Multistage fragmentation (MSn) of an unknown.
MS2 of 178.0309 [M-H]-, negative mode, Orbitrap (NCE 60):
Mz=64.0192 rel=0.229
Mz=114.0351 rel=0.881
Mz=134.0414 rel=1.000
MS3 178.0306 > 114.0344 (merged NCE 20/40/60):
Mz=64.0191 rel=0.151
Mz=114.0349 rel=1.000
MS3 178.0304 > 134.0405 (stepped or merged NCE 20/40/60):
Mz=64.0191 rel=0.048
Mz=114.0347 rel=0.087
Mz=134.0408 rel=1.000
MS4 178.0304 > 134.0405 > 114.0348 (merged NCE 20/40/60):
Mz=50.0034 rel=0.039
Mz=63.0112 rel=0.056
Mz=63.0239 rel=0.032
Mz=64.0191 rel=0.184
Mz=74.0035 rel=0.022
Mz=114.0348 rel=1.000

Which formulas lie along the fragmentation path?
C9H5FNO2- -(CHFO2)-> C8H4N-
C9H5FNO2- -(CO2)-> C8H5FN- -(FH)-> C8H4N-
FORMULA	C9H6FNO2
SMILES	O=C(O)c1cc2ccc(F)cc2[nH]1
NAME	6-Fluoroindole-2-carboxylic acid
